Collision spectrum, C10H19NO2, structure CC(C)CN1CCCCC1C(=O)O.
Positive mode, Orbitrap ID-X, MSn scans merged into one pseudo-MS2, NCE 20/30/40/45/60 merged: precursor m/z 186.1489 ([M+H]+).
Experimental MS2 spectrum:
(41.0385 : 4) = C3H5+|(56.0494 : 12) = C3H6N+|(57.0697 : 21) = C4H9+|(84.0806 : 70) = C5H10N+|(98.0964 : 3) = C6H12N+|(130.0862 : 14) = C6H12NO2+|(140.1435 : 75) = C9H18N+|(186.1490 : 100) = C10H20NO2+
